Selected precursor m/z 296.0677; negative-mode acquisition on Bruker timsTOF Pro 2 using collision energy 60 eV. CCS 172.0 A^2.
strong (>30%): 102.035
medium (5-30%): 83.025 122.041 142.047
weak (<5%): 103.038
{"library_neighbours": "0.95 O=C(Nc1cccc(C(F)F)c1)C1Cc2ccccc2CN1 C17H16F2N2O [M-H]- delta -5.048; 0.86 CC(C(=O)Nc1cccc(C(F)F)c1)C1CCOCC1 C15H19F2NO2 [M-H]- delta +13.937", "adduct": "[M-H]-", "candidate_formulas": "C13H13F2N3OS (+0.8 ppm), C10H12ClN7O2 (+2.9 ppm), C9H12N7O3P (+3.5 ppm), C14H14F2NO2P (+6.6 ppm), C8H16N3O7P (+8.0 ppm); 45 CHNOPSFCl formulas within 10 ppm", "formula": "C13H13F2N3OS", "fragments": "142.047 C7H6F2N-; 122.041 C7H5FN-; 102.035 C7H4N-", "rdbe": "8", "smiles": "CC(=O)Nc1nc(CNc2cccc(C(F)F)c2)cs1"}
